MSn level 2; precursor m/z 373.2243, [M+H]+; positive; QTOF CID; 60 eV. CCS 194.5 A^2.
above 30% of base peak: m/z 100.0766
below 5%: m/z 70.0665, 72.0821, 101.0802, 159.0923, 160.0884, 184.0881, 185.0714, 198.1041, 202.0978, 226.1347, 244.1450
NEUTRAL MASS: 372.2161
FRAGMENTS: 244.1450 C14H18N3O+; 160.0884 C9H10N3+; 100.0766 C5H10NO+
DIAGNOSTIC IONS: 100.0766 = methylene-morpholinium
FORMULA: C20H28N4O3
RDBE: 9
GROUPS: amide, tertiary amine, nitrile, morpholine
NAME: N-{3-cyano-1-[(oxolan-2-yl)methyl]-4,5,6,7-tetrahydro-1H-indol-2-yl}-2-(morpholin-4-yl)acetamide
SMILES: N#Cc1c2c(n(CC3CCCO3)c1NC(=O)CN1CCOCC1)CCCC2
